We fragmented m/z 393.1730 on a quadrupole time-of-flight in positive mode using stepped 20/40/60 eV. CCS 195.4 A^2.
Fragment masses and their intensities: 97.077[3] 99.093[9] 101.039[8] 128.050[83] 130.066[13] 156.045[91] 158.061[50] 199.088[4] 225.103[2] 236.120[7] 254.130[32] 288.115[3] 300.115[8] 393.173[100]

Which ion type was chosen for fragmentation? [M+H]+. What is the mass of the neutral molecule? 392.1649. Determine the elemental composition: C22H21FN4O2. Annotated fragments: 236.120 C12H15FN3O+; 99.093 C5H11N2+. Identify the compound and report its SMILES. c1(F)ccc(NC(=O)CN2CCN(C(=O)c3cnc4ccccc4c3)CC2)cc1.
